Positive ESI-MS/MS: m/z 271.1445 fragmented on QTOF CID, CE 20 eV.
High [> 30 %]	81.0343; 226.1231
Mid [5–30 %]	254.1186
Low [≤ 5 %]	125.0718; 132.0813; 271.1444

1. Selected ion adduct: [M+H]+
2. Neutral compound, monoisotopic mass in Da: 270.1368
3. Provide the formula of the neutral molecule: C16H18N2O2
4. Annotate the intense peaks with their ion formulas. 254.1186 C16H16NO2+, 226.1231 C15H16NO+, 81.0343 C5H5O+
5. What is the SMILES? C(N)c1ccc(C(=O)N2CCc3ccccc3C2C)o1
6. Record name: 1-[5-(1-methyl-1,2,3,4-tetrahydroisoquinoline-2-carbonyl)furan-2-yl]methanamine
